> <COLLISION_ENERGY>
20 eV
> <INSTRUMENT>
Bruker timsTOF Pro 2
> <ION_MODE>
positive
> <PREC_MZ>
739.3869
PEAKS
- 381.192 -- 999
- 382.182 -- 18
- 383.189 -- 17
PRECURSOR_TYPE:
[2M+Na]+
Which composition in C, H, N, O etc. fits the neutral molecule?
C19H26N4O3
Precursor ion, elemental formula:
C38H52N8NaO6+
